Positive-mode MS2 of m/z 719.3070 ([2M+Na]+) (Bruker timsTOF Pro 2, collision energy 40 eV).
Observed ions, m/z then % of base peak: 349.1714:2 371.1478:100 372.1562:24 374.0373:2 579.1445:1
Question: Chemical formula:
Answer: C20H20N4O2
Question: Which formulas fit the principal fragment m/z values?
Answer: 371.1478 C20H20N4NaO2+
